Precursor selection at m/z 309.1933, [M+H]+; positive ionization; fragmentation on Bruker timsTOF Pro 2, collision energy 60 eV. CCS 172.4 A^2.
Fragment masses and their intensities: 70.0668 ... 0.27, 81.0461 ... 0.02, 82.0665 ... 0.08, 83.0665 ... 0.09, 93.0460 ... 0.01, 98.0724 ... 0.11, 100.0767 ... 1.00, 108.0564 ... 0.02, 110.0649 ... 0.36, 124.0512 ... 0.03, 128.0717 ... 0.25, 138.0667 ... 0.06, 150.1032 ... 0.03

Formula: C15H24N4O3. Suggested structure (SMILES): Cc1cc(NC(=O)CN2CCCC2C(=O)O)n(C(C)(C)C)n1.
